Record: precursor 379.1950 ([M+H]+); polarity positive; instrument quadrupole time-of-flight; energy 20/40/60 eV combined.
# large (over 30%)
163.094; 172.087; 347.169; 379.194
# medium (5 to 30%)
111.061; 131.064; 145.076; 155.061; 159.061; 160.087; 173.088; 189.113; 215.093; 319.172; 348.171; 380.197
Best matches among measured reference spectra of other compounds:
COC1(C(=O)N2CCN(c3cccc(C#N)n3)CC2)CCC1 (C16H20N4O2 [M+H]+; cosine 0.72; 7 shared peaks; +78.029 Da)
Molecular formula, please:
C19H24F2N4O2
Can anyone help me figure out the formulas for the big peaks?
347.169 C18H21F2N4O+; 172.087 C10H10N3+; 163.094 C8H13F2O+
Give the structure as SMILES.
COC1(C(=O)Nc2cccc(Nc3cnn(C)c3)c2)CCC(C(F)F)CC1
